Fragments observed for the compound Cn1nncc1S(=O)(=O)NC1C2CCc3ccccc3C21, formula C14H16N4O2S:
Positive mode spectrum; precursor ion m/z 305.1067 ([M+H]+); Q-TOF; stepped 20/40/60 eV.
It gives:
{131.0864, 100} | {130.0658, 79} | {305.1073, 77} | {91.0548, 60} | {141.0705, 57} | {158.0971, 47} | {84.0566, 31} | {148.0183, 30} | {115.0548, 23} | {116.0622, 18} | {143.0860, 11} | {129.0707, 10} | {128.0629, 6} | {175.0293, 6} | {212.1200, 6} | {155.0872, 4} | {168.0826, 4} | {163.0288, 4} | {241.1458, 3} | {103.0548, 3}
